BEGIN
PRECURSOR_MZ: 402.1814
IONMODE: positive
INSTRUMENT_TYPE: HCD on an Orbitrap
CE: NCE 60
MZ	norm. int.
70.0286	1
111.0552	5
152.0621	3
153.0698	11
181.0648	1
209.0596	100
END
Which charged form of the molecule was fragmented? [M+H]+
Candidate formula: C24H23N3O3
Deduced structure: Cc1nccc(OC2CCN(C(=O)c3ccccc3C(=O)c3ccccc3)CC2)n1
